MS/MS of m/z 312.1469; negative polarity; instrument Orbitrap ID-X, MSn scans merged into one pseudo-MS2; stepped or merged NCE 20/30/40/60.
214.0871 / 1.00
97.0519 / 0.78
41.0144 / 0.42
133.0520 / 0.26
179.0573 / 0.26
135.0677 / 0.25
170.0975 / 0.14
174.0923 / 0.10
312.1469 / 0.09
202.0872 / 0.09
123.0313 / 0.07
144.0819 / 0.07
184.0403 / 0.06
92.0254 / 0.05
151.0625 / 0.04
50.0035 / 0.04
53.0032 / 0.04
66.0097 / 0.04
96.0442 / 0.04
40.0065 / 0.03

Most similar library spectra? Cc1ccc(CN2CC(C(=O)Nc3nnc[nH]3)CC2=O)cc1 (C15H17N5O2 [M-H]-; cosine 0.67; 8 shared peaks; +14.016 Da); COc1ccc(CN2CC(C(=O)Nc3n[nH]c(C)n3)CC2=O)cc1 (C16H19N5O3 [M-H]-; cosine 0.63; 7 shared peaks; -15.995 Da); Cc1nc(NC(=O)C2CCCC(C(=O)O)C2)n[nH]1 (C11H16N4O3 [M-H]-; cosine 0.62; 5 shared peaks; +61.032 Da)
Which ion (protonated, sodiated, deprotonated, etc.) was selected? [M-H]-
Formula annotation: C16H19N5O2
Top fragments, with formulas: 214.0871 C13H12NO2-, 133.0520 C6H5N4-, 97.0519 C3H5N4-
Structural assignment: CCc1ccccc1N1CC(C(=O)Nc2n[nH]c(C)n2)CC1=O
